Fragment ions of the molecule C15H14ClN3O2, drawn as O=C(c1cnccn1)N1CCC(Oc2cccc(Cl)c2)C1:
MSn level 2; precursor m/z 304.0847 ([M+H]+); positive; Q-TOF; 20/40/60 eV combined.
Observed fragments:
{"x": [79.029,107.024,176.083,304.085],
 "rel": [999,513,487,548]}
CCS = 168.6
